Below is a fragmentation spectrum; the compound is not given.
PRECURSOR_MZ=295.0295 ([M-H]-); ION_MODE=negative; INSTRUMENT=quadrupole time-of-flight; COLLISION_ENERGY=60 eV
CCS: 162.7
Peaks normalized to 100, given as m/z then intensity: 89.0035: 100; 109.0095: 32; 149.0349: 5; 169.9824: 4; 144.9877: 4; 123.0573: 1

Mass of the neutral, [M-H]- basis: 295.0295 + 1.0073 = 296.0368 Da
Mass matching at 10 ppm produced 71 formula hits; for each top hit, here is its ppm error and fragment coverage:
C14H8N4O2S -0.1 ppm, 100%
C5H12Cl2F2N6O2 +0.3 ppm, 100%
C13H10ClFN2O3 +1.3 ppm, 100%
C12H10FN2O4P +1.9 ppm, 100%
C9H11F2N2O5P -2.0 ppm, 100%
Tie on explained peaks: C13H10ClFN2O3 vs C14H8N4O2S. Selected C13H10ClFN2O3 at +1.3 ppm, RDBE 9.
Interpreting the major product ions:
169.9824 C7H2ClFNO-, loss of C6H7NO2
149.0349 C7H5N2O2-, loss of C6H4ClFO
144.9877 C6H3ClFO-, loss of C7H6N2O2
109.0095 C6H2FO-, loss of C7H7ClN2O2
89.0035 C6HO-, loss of C7H8ClFN2O2
Bond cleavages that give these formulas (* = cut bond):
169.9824 *NC(=O)c1cc(F)cc(Cl)c1*
149.0349 *C(=O)Nc1c[nH]c(=O)c(C)c1
144.9877 *c1cc(F)cc(Cl)c1O
109.0095 *c1cc(F)cc(*)c1O
Structure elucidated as Cc1cc(NC(=O)c2cc(F)cc(Cl)c2O)c[nH]c1=O; its formula is C13H10ClFN2O3.
